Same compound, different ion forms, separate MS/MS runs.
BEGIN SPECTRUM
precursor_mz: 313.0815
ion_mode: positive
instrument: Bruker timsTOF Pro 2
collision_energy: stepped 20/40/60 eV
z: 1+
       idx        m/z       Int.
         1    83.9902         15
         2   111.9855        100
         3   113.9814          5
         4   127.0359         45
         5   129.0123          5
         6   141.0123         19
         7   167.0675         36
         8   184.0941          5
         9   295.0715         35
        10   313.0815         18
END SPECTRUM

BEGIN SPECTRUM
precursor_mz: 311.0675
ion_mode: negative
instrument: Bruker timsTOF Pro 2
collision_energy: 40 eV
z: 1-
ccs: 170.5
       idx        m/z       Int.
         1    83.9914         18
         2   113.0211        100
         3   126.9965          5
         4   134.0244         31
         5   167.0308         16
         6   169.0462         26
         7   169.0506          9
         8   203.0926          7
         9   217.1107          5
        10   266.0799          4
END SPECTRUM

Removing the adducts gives 312.0742 from 313.0815 as [M+H]+, 312.0748 from 311.0675 as [M-H]-.
Elemental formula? C14H14F2N2O2S. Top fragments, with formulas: from the [M+H]+ precursor, 295.0715 C14H13F2N2OS+, 167.0675 C10H9F2+, 127.0359 C7H5F2+, 111.9855 C4H2NOS+, 83.9902 C3H2NS+. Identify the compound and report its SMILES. O=C(NCC(CO)Cc1ccc(F)c(F)c1)c1cscn1.
